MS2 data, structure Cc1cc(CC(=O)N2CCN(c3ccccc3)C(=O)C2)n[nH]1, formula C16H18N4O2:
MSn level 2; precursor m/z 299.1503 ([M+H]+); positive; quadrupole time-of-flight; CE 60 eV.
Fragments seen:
(123.0559,0.02) C6H7N2O+ / (120.0815,0.16) C8H10N+ / (118.0658,0.06) C8H8N+ / (106.0657,0.12) C7H8N+ / (103.0545,0.02) C8H7+ / (95.0609,1.00) C5H7N2+ / (91.0546,0.03) C7H7+ / (78.0346,0.02) C5H4N+ / (77.0397,0.05) C6H5+
CCS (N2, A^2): 172.7
